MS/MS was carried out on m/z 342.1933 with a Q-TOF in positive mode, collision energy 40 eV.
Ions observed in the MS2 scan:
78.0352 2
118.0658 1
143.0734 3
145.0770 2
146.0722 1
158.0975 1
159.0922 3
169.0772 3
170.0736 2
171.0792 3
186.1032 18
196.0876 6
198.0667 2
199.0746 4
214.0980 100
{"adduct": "[M+H]+", "precursor_ion": "C18H24N5O2+", "formula": "C18H23N5O2", "groups": "amide, pyridine, pyrrolidine, pyrazole", "name": "2-{1-[5-(propan-2-yl)-1-(pyridin-2-yl)-1H-pyrazole-4-carbonyl]pyrrolidin-3-yl}acetamide", "smiles": "CC(C)c1c(C(=O)N2CCC(CC(N)=O)C2)cnn1-c1ccccn1"}
